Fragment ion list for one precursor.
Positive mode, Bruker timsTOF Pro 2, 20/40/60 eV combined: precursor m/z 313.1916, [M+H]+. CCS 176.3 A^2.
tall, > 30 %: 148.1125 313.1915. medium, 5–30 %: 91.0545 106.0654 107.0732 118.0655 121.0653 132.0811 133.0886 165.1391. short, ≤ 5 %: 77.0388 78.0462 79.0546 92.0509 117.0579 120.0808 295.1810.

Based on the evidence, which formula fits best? C19H24N2O2. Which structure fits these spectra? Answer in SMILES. COc1cccc(CC(=O)NC(c2ncccc2C)C(C)C)c1.
